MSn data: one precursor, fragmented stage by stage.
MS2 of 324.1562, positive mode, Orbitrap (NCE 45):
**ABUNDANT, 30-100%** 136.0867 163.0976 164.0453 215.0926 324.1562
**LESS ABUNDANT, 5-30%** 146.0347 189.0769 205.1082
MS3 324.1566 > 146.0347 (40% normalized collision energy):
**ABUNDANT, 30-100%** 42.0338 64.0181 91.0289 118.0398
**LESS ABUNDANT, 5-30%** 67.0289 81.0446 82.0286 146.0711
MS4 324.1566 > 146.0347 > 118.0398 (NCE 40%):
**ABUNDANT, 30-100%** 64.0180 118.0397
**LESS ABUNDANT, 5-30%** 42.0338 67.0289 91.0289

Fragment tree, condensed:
C16H18N7O+ -(C9H14N4)-> C7H4N3O+ -(CO)-> C6H4N3+
1. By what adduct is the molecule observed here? [M+H]+
2. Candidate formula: C16H17N7O
3. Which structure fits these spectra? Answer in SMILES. Cc1cncnc1N1CCN(C(=O)c2ccc3nccn3n2)CC1
